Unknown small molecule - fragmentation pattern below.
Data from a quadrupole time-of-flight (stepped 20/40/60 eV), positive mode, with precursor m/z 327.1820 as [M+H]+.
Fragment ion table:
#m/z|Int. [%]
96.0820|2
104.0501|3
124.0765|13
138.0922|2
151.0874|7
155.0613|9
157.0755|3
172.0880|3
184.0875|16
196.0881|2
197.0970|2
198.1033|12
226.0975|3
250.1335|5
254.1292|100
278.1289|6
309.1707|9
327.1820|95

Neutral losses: H2O (water) to 309.1707. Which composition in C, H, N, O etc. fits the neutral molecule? C18H22N4O2. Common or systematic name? 2-[3-hydroxy-1-(2-phenylpyrimidin-4-yl)piperidin-3-yl]-N-methylacetamide. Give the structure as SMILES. CNC(=O)CC1(O)CCCN(c2ccnc(-c3ccccc3)n2)C1.
